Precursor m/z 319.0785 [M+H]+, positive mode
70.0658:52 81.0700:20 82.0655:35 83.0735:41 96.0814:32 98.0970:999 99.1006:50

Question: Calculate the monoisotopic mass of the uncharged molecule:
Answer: 318.0708
Question: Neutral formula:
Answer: C12H18N2O4S2
Question: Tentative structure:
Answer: c1cc(S(=O)(=O)NC2CCCNC2C)sc1C(=O)OC
Question: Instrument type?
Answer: Bruker timsTOF Pro 2
Question: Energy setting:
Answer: 40 eV
Question: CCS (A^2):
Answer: 172.6
